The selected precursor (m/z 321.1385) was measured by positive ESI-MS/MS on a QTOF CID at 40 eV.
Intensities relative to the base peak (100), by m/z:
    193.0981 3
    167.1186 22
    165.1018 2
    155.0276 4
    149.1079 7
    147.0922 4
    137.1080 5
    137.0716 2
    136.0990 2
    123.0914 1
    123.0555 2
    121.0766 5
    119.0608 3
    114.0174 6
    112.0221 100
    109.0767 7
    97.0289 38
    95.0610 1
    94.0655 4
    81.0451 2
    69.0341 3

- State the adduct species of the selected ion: [M+H]+
- Best-fit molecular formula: C15H20N4O2S
- Which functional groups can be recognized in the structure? amide; pyrazole; thiazole
- Propose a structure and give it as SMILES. CCn1cc(C2OCCC2C(=O)NC(C)c2nccs2)cn1
